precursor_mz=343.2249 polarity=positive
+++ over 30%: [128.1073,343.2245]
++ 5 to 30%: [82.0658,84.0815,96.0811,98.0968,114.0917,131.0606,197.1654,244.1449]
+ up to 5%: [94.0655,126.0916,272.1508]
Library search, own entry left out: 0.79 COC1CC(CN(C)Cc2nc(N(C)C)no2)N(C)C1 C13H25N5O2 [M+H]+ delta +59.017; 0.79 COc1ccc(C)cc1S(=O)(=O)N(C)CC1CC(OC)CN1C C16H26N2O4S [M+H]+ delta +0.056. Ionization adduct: [M+H]+. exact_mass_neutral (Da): 342.2168. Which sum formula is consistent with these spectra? C18H26N6O. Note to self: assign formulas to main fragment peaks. 128.1073 C7H14NO+, 114.0917 C6H12NO+, 84.0815 C5H10N+. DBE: 9. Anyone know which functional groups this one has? methoxy; tertiary amine; benzene ring; pyrrolidine. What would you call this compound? 5-{[(2S,4S)-4-methoxy-2-[(pyrrolidin-1-yl)methyl]pyrrolidin-1-yl]methyl}-1-phenyl-1H-1,2,3,4-tetrazole. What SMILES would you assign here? COC1CC(CN2CCCC2)N(Cc2nnnn2-c2ccccc2)C1. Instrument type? Bruker timsTOF Pro 2. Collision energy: 20/40/60 eV combined. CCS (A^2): 183.4.
